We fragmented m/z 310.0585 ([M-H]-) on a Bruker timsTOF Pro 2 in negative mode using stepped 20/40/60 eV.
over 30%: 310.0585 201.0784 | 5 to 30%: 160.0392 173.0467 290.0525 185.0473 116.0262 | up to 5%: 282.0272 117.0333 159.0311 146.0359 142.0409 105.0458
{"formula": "C12H11F2N5OS", "fragments": "290.0525 C12H9FN5OS-; 282.0272 C10H6F2N5OS-", "smiles": "O=C(Nc1nnc(C(F)F)s1)c1ccc(NC2CC2)nc1"}
